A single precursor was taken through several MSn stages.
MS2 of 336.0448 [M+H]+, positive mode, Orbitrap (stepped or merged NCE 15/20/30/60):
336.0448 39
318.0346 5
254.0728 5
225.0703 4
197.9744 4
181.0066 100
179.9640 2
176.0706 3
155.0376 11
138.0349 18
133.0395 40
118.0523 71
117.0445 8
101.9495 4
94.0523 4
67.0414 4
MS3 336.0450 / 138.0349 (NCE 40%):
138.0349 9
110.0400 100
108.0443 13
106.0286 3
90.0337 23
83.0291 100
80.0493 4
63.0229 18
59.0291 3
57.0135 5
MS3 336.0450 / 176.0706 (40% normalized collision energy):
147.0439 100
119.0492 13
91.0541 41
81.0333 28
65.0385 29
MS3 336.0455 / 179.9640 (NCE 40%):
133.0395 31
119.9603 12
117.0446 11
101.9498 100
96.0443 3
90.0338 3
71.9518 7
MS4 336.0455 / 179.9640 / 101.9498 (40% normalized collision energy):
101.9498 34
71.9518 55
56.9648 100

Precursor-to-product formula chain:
C14H11FN3O4S+, minus C7H6N2O3S gives C7H5FNO+
1. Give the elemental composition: C14H10FN3O4S
2. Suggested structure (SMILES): O=C(O)c1cc(F)ccc1NS(=O)(=O)c1c[nH]c2ncccc12
